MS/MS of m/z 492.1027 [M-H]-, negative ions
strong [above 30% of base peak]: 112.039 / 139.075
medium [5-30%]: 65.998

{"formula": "C23H28BrNO6", "fragments": "65.998 C3NO-", "groups": "ester, ketone, methoxy, benzene ring, aryl bromide", "smiles": "CCOC(=O)C1=C(N)OC2=C(C(=O)CC(C)(C)C2)C1c1cc(Br)c(OC)c(OCC)c1", "instrument": "Orbitrap ID-X", "collision_energy": "NCE 20%"}
